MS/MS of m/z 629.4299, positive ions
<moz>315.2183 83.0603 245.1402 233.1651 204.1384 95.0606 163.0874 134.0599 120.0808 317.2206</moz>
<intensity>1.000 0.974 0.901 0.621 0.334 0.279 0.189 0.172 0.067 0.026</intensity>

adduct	[2M+H]+
neutral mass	314.2107
formula	C18H26N4O
fragments	315.2183 C18H27N4O+; 245.1402 C13H17N4O+; 83.0603 C4H7N2+
smiles	Cc1c(NC(C)C(C)C)cccc1C(=O)NCc1cnn(C)c1
instrument	Bruker timsTOF Pro 2
collision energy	40 eV
ccs	263.6
